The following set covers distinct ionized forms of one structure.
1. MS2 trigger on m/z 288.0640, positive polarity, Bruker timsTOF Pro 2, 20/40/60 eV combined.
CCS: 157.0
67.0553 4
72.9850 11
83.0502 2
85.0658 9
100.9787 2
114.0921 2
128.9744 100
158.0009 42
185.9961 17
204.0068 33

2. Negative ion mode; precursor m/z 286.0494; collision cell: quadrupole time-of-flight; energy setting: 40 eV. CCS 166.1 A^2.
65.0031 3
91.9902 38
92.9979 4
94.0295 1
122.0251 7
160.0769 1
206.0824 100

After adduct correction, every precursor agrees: 287.0567 from 288.0640 as [M+H]+; 287.0567 from 286.0494 as [M-H]-.
Question: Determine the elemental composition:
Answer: C12H14ClNO5
Question: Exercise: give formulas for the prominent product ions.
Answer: from the [M-H]- precursor, 206.0824 C11H12NO3-, 122.0251 C6H4NO2-, 92.9979 C5HO2-, 65.0031 C4HO-
Question: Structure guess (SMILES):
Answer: C(=O)(O)CN(C(=O)c1ccc(Cl)o1)C1CCOCC1
